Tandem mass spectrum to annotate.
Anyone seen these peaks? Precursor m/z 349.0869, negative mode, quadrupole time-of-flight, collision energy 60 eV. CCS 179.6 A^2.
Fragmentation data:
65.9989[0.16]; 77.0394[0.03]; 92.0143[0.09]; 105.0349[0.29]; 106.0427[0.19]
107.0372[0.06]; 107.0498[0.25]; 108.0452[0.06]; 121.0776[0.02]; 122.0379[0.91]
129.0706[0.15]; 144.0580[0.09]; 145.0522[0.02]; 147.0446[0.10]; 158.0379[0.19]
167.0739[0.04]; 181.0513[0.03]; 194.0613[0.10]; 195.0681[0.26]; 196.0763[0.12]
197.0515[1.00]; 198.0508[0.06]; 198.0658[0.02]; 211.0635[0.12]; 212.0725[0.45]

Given [M-H]-, one obtains M = 349.0869 + 1.0073 = 350.0942 Da.
Accurate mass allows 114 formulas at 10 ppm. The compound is C16H18N2O5S (+1.5 ppm, 9 rings plus double bonds).
Fragment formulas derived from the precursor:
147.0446 C9H7O2-, loss of C7H10N2O3S
108.0452 C6H6NO-, loss of C10H11NO4S
107.0498 C7H7O-, loss of C9H10N2O4S
106.0427 C7H6O-, loss of C9H11N2O4S
105.0349 C7H5O-, loss of C9H12N2O4S
Portions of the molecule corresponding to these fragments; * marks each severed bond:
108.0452 *Nc1cccc(O*)c1
107.0498 *c1cc(C)ccc1O
106.0427 *c1cc(C)ccc1O
105.0349 *c1cc(C)ccc1O
Result: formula C16H18N2O5S, SMILES CNC(=O)COc1cccc(NS(=O)(=O)c2cc(C)ccc2O)c1
